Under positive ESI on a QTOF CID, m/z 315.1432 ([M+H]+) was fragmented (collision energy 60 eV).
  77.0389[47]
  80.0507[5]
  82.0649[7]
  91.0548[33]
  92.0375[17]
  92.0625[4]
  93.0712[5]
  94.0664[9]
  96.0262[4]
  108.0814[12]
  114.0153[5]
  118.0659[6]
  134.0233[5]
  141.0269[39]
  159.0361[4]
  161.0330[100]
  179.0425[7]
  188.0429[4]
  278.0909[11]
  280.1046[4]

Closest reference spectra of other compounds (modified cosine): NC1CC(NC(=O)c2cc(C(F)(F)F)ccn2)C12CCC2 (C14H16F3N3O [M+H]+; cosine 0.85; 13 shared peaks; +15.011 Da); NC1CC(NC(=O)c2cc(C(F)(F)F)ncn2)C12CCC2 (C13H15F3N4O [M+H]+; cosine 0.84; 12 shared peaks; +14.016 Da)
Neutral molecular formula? C14H17F3N4O
Connectivity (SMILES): Cc1cc(C(F)(F)F)nc(C(=O)NC2CC(N)C23CCC3)n1
